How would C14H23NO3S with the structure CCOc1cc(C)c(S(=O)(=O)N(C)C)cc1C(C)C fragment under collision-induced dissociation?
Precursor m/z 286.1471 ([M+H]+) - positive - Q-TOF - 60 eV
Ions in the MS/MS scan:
s (30-100%): 77.039 [C6H5+] 79.054 91.054 [C7H7+] 105.070 [C8H9+] 115.055 [C9H7+] 116.062 [C9H8+]
m (5-30%): 103.054 [C8H7+] 133.065 [C9H9O+]
Ion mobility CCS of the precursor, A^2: 168.5
